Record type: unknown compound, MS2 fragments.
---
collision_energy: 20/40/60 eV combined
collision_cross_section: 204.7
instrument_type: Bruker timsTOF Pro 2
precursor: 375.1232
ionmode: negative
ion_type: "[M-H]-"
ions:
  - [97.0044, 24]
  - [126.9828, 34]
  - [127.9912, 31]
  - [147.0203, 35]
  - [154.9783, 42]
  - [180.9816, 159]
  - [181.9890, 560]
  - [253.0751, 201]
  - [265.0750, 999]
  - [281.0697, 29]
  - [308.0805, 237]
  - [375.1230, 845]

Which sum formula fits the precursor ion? C18H20ClN4O3-. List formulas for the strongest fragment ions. 265.0750 C13H14ClN2O2-, 253.0751 C12H14ClN2O2-, 181.9890 C7H3ClN2O2-. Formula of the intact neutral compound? C18H21ClN4O3. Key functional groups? amide, pyridine, aryl chloride. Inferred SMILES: O=C(NCc1nc(C2CC2)no1)c1cnc(OC2CCCCC2)c(Cl)c1.
